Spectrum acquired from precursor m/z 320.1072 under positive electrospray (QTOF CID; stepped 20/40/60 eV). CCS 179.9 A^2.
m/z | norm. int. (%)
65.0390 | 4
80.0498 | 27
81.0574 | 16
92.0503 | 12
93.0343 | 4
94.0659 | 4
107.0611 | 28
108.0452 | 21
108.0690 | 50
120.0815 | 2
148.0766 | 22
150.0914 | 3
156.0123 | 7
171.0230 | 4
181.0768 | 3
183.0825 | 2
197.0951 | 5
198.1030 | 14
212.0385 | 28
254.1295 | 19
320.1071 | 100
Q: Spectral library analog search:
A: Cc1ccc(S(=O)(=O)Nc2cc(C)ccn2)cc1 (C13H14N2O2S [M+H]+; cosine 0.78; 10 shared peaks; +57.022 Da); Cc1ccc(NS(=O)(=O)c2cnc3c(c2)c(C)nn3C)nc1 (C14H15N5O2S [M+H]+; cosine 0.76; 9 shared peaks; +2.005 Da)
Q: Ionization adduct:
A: [M+H]+
Q: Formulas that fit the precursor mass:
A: C15H17N3O3S (+2.7 ppm), C14H22ClNO3S (-3.0 ppm), C8H20ClFN5O3P (+7.2 ppm); 60 CHNOPSFCl formulas within 10 ppm
Q: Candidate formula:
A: C15H17N3O3S
Q: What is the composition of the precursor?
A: C15H18N3O3S+
Q: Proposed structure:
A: N(C(=O)CC)c1ccc(S(=O)(=O)Nc2ccc(C)cn2)cc1
Q: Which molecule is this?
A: N-{4-[(5-methylpyridin-2-yl)sulfamoyl]phenyl}propanamide
